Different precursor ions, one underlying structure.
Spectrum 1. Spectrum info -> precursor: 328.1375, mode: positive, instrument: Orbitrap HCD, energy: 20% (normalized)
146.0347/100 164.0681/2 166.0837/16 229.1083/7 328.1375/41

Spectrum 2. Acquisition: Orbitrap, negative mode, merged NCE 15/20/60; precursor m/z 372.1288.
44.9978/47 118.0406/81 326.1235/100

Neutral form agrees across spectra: 327.1302 from 328.1375 as [M+H]+; 327.1306 from 372.1288 as [M+HCOO]-.
Molecular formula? C14H16F3N5O. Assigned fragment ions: from the [M+H]+ precursor, 229.1083 C12H13N4O+, 166.0837 C7H11F3N+, 146.0347 C7H4N3O+. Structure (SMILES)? O=C(NC1CCN(CC(F)(F)F)CC1)c1cnn2ccncc12.
